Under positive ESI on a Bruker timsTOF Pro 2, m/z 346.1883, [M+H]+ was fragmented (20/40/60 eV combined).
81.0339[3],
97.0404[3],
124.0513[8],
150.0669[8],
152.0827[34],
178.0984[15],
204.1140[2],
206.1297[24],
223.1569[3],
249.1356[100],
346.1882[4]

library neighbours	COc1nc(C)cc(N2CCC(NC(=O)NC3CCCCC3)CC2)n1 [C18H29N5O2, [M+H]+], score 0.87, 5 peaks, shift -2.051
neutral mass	345.1801
formula	C17H23N5O3
precursor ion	C17H24N5O3+
smiles	CCn1ccnc(N2CCC(NC(=O)NCc3ccoc3)CC2)c1=O
